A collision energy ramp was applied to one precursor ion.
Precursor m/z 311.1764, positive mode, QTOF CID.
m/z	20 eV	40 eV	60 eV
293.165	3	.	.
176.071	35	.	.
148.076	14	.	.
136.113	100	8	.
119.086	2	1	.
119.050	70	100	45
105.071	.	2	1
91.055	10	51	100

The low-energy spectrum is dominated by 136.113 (C9H14N+), the high-energy spectrum by 91.055 (C7H7+).
{"adduct": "[M+H]+", "fragments": "176.071 C10H10NO2+; 148.076 C9H10NO+; 136.113 C9H14N+; 119.050 C8H7O+; 91.055 C7H7+", "formula": "C19H22N2O2", "smiles": "Cc1ccc(C(=O)NCC(=O)NCCCc2ccccc2)cc1"}
